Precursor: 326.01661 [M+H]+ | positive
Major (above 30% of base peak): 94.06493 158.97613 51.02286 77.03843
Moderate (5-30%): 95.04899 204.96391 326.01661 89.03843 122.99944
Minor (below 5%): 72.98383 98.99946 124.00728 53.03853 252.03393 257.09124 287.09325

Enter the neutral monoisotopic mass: 325.0095. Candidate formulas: C8H12ClF3NO5P (-0.1 ppm), C15H13Cl2NOS (-0.5 ppm), C9H7F4N5S2 (+4.4 ppm); 44 CHNOPSFCl formulas within 5 ppm. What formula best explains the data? C15H13Cl2NOS. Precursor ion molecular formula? C15H14Cl2NOS+. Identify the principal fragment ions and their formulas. 204.96391 C8H7Cl2S+, 158.97613 C7H5Cl2+, 94.06493 C6H8N+, 89.03843 C7H5+, 77.03843 C6H5+. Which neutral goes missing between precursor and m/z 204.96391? C7H7NO. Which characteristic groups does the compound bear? amide, thioether, benzene ring, aryl chloride. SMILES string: O=C(CSCc1c(Cl)cccc1Cl)Nc1ccccc1. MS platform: Orbitrap ID-X, MSn scans merged into one pseudo-MS2. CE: stepped or merged NCE 15/20/40/60.
